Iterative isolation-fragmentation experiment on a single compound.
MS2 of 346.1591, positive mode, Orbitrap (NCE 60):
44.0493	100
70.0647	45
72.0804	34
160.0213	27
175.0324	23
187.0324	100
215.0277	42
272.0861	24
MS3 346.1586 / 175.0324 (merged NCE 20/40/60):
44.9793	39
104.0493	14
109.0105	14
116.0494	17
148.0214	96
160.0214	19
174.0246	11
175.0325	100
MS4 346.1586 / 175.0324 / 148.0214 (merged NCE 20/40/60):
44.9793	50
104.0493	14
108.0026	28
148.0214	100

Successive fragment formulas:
C18H24N3O2S+, minus C9H17NO2 gives C9H7N2S+, minus CHN gives C8H6NS+
{"adduct": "[M+H]+", "formula": "C18H23N3O2S", "smiles": "CCCCOCCCN1CC(=O)C(c2nc3ccccc3s2)=C1N", "name": "(Chimeric precursor selection)"}
